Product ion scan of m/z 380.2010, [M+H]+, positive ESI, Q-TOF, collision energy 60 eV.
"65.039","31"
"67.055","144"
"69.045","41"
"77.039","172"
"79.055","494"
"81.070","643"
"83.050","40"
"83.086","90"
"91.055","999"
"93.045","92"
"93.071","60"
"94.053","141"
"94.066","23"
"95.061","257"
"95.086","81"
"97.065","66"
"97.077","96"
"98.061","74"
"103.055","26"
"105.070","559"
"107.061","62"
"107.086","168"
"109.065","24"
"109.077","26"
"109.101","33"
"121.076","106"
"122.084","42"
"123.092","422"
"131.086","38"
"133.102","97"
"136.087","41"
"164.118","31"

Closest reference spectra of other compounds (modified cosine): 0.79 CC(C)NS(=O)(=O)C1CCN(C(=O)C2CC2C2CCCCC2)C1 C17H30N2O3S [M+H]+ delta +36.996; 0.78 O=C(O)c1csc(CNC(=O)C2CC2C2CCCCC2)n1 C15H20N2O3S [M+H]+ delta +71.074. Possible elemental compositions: C19H29N3O3S (+2.0 ppm), C17H26FN7S (-4.5 ppm), C15H30F4NO3P (+10.0 ppm); 54 CHNOPSFCl formulas within 10 ppm. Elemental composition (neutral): C19H29N3O3S. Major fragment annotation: 123.092 C7H11N2+; 105.070 C8H9+; 91.055 C7H7+; 81.070 C6H9+; 79.055 C6H7+. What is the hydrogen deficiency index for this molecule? 7. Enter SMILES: CCn1cc(C2CS(=O)(=O)CCN2C(=O)C2CC2C2CCCCC2)cn1.
